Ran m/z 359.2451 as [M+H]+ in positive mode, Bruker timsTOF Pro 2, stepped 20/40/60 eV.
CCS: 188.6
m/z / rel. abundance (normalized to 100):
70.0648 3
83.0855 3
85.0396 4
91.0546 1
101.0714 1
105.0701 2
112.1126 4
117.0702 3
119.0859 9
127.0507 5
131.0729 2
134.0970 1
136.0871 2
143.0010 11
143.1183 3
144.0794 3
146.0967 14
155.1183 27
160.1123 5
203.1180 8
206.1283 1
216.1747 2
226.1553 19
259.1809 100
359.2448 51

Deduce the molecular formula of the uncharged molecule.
C20H30N4O2
Structure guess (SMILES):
CC(C)(C)C(CN1CCc2ccccc2C1)NC(=O)N1CC(C(N)=O)C1
